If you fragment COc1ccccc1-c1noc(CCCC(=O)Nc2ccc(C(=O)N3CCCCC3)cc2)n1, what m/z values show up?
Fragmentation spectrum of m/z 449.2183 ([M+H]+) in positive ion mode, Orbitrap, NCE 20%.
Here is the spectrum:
(203.0815,3) = C11H11N2O2+;(205.1337,4) = C12H17N2O+;(216.0654,3) = C12H10NO3+;(245.0922,21) = C13H13N2O3+;(273.1600,2) = C16H21N2O2+;(301.1552,100);(364.1292,72) = C20H18N3O4+;(382.1399,3);(449.2185,37) = C25H29N4O4+
